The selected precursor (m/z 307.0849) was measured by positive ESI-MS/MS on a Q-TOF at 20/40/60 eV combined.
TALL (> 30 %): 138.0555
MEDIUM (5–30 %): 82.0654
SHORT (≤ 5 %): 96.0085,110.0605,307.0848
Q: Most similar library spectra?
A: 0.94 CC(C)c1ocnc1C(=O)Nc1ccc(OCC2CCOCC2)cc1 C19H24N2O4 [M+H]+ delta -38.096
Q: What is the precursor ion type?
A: [M+H]+
Q: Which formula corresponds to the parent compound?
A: C15H15ClN2O3
Q: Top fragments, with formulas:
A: 138.0555 C7H8NO2+, 110.0605 C6H8NO+, 82.0654 C5H8N+
Q: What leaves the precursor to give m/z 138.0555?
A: C8H8ClNO
Q: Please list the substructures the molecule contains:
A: amide; benzene ring; aryl chloride
Q: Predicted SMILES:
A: CC(C)c1ocnc1C(=O)N1CCOc2c(Cl)cccc21
